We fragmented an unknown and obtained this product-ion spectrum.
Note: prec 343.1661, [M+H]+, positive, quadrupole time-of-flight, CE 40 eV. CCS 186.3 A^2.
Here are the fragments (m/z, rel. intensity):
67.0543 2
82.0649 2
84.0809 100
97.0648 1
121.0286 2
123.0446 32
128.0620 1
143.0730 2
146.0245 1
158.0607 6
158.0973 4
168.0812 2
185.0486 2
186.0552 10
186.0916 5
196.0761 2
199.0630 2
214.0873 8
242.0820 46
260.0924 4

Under [M+H]+, neutral M equals 343.1661 - 1.0073 = 342.1588 Da.
A 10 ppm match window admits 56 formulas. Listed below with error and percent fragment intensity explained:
C19H22N2O4 +2.5 ppm, 97%
C14H23ClN6O2 +5.0 ppm, 88%
C13H23N6O3P +5.5 ppm, 89%
The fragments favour C19H22N2O4 (+2.5 ppm; RDBE 10).
Main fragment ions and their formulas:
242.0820 C14H12NO3+, loss of C5H11NO
214.0873 C13H12NO2+, loss of C6H11NO2
186.0552 C11H8NO2+, loss of C8H15NO2
123.0446 C7H7O2+, loss of C12H16N2O2
84.0809 C5H10N+, loss of C14H13NO4; tetrahydropyridinium (piperidine type)
For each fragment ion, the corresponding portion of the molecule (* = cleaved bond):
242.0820 *C(=O)c1cccc(NC(=O)c2ccc(CC)o2)c1
214.0873 *c1cccc(NC(=O)c2ccc(CC)o2)c1
186.0552 *c1cccc(NC(=O)c2ccc(*)o2)c1
123.0446 *C(=O)c1ccc(CC)o1
Annotation: CCc1ccc(C(=O)Nc2cccc(C(=O)OC3CCNCC3)c2)o1, C19H22N2O4
